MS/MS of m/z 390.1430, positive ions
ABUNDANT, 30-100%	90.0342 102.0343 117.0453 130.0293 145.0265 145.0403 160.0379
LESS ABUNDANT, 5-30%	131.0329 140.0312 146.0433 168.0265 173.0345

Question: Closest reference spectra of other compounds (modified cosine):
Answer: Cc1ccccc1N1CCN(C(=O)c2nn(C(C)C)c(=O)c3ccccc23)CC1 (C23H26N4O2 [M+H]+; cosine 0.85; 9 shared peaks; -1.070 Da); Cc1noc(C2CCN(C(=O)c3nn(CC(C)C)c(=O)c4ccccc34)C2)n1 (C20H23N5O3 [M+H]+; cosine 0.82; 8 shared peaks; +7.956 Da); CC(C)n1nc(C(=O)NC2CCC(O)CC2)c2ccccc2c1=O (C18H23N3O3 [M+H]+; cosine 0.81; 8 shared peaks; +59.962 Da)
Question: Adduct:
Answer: [M+H]+
Question: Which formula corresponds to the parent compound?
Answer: C20H18F3N3O2
Question: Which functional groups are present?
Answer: amide; benzene ring; trifluoromethyl
Question: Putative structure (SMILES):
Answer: CCCCn1nc(C(=O)Nc2cccc(C(F)(F)F)c2)c2ccccc2c1=O
Question: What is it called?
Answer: 3-butyl-4-oxo-N-[3-(trifluoromethyl)phenyl]-3,4-dihydrophthalazine-1-carboxamide
Question: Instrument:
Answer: Bruker timsTOF Pro 2
Question: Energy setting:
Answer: 60 eV
Question: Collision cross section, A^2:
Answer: 195.3
